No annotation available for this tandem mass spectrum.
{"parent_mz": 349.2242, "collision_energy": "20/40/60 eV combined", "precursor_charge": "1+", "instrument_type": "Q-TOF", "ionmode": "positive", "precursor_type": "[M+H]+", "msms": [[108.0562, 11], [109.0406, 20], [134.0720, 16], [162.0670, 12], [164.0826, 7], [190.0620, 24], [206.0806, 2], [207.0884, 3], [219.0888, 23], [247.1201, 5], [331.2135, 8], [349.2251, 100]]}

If [M+H]+ is correct, the neutral compound is 349.2242 - 1.0073 = 348.2169 Da.
10 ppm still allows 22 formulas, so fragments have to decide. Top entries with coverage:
C18H28N4O3 +2.2 ppm, 100%
C16H33N2O4P -2.5 ppm, 83%
C14H24N10O +10.0 ppm, 100%
The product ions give C18H28N4O3 and C14H24N10O the same support; formula: C18H28N4O3 (+2.2 ppm, RDBE 7).
Fragment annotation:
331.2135 C18H27N4O2+, loss of water (H2O)
247.1201 C12H15N4O2+, loss of C6H14O
219.0888 C10H11N4O2+, loss of C8H18O
207.0884 C9H11N4O2+, loss of C9H18O
190.0620 C9H8N3O2+, loss of C9H21NO
164.0826 C8H10N3O+, loss of C10H19NO2
162.0670 C8H8N3O+, loss of C10H21NO2
134.0720 C7H8N3+, loss of C11H21NO3
109.0406 C5H5N2O+, loss of C13H24N2O2
Substructures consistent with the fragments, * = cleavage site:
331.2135 *C(CC)(CC)C(C)(C)CNC(=O)c1oc(-c2cnn(C)c2)nc1C
219.0888 *CNC(=O)c1oc(-c2cnn(C)c2)nc1C
207.0884 *NC(=O)c1oc(-c2cnn(C)c2)nc1C
190.0620 *C(=O)c1oc(-c2cnn(C)c2)nc1C
Verdict: CCC(O)(CC)C(C)(C)CNC(=O)c1oc(-c2cnn(C)c2)nc1C (formula C18H28N4O3).
